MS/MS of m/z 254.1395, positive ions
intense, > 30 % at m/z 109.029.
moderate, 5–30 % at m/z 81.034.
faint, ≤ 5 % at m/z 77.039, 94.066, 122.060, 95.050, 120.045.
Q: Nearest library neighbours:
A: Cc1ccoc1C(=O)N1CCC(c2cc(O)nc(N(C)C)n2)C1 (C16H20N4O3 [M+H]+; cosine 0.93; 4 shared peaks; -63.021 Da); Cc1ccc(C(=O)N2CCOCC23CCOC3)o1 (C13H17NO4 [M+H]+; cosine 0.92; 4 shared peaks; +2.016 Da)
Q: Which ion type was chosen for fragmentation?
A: [M+H]+
Q: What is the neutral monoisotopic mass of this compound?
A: 253.1314
Q: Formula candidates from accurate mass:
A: C13H19NO4 (+3.2 ppm), C11H24FNS2 (-4.7 ppm), C11H16FN5O (-6.6 ppm), C7H20N5O3P (+7.3 ppm); 10 CHNOPSFCl formulas within 10 ppm
Q: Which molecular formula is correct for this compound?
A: C13H19NO4
Q: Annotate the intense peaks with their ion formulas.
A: 109.029 C6H5O2+, 81.034 C5H5O+
Q: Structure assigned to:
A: (2S,4S)-4-methoxy-2-(methoxymethyl)-1-(3-methylfuran-2-carbonyl)pyrrolidine
Q: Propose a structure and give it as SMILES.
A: COCC1CC(OC)CN1C(=O)c1occc1C
Q: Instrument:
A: Bruker timsTOF Pro 2
Q: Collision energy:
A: 60 eV
